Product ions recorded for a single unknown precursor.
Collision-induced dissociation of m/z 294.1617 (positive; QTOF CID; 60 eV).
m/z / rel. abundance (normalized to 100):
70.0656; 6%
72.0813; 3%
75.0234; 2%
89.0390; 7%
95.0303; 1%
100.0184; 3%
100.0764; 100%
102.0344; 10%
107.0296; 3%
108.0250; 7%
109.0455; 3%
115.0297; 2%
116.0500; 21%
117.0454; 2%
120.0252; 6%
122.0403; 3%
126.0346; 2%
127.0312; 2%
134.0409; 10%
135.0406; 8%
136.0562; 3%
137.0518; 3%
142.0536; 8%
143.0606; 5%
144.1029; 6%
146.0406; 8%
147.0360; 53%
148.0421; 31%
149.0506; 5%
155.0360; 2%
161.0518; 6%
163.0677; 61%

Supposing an [M+H]+ ion, M works out to 294.1617 - 1.0073 = 293.1544 Da.
Note: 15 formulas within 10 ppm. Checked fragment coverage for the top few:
C16H24NO2P -0.1 ppm, 72%
C15H20FN3O2 +1.6 ppm, 88%
C18H19N3O +5.5 ppm, 43%
C8H17F2N9O +6.9 ppm, 52%
C10H23N5O3S +7.7 ppm, 82%
m/z 107.0296 unexplained by C10H23N5O3S; explained by C15H20FN3O2 as C7H4F+.
Fragment-based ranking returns C15H20FN3O2; error = +1.6 ppm, RDBE = 7.
The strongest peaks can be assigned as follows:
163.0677 C9H8FN2+, loss of C6H13NO2
147.0360 C8H4FN2+, loss of C7H17NO2
134.0409 C8H5FN+, loss of C7H16N2O2
102.0344 C7H4N+, loss of C8H17FN2O2
100.0764 C5H10NO+, loss of C10H11FN2O; methylene-morpholinium
Fragmentation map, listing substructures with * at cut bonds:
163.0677 *CN(C)c1ccc(C#N)cc1F
147.0360 *N(C)c1ccc(C#N)cc1F
134.0409 *CN(C)c1ccc(*)cc1F
102.0344 *c1ccc(C#N)cc1*
Structure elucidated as CN(CC(O)CN1CCOCC1)c1ccc(C#N)cc1F; its formula is C15H20FN3O2.
